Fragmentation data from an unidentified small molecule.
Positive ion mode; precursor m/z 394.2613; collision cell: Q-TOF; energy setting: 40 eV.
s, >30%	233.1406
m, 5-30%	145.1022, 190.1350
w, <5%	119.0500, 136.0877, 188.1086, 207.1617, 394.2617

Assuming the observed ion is [M+H]+, M is 394.2613 - 1.0073 = 393.2540 Da.
formula_candidates=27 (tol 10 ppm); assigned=C23H31N5O; error=+3.0 ppm; rdbe=11
Observed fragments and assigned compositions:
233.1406 C12H17N4O+, loss of C11H15N
190.1350 C11H16N3+, loss of C12H16N2O
145.1022 C11H13+, loss of C12H19N5O
136.0877 C7H10N3+, loss of C16H22N2O
Give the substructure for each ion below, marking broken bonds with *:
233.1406 *C(=O)NC1CCN(c2cc(CC)ncn2)CC1
190.1350 *C1CCN(c2cc(CC)ncn2)CC1
145.1022 *CCCC(*)c1ccccc1C
Confirmed: CCc1cc(N2CCC(NC(=O)N3CCCC3c3ccccc3C)CC2)ncn1 (C23H31N5O).
